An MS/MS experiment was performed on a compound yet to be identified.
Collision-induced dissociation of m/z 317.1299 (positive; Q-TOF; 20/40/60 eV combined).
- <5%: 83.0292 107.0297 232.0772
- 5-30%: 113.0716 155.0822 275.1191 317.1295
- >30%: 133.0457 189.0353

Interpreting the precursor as [M+H]+ gives M = 317.1299 - 1.0073, i.e. 316.1226 Da.
Of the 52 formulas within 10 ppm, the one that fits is C17H17FN2O3 (+1.0 ppm, RDBE 10).
Annotated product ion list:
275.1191 C15H16FN2O2+, loss of ketene (C2H2O)
189.0353 C11H6FO2+, loss of C6H12N2O
133.0457 C9H6F+, loss of C8H12N2O3
113.0716 C5H9N2O+, loss of C12H9FO2
Cleaved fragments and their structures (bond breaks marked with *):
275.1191 *N1CCN(C(=O)c2ccc(-c3ccc(F)cc3)o2)CC1
189.0353 *C(=O)c1ccc(-c2ccc(F)cc2)o1
Formula C17H17FN2O3 - structure CC(=O)N1CCN(C(=O)c2ccc(-c3ccc(F)cc3)o2)CC1.
